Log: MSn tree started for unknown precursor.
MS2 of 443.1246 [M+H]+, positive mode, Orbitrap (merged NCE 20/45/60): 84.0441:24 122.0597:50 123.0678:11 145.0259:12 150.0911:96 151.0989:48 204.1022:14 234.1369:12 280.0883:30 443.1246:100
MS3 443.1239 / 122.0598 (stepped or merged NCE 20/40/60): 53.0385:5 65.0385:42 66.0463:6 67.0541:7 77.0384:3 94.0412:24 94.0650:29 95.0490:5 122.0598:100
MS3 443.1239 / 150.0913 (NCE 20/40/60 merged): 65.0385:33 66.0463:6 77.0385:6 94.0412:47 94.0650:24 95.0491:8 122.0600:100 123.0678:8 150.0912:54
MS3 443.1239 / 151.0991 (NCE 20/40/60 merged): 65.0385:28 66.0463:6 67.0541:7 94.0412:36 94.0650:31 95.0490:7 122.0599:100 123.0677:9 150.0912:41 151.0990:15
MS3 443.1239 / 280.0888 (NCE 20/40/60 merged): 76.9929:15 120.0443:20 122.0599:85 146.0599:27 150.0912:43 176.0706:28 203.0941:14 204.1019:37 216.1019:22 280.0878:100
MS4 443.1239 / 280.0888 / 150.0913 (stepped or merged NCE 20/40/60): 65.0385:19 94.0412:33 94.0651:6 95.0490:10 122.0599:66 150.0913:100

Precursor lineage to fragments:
C20H22F3N2O4S+, minus C13H14F3NO3S gives C7H8NO+
C20H22F3N2O4S+, minus C11H10F3NO3S gives C9H12NO+
C20H22F3N2O4S+, minus C11H9F3NO3S gives C9H13NO+
Q: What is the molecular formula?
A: C20H21F3N2O4S
Q: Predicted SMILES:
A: CCOc1ccc(N2CC(CNS(=O)(=O)c3ccccc3C(F)(F)F)CC2=O)cc1
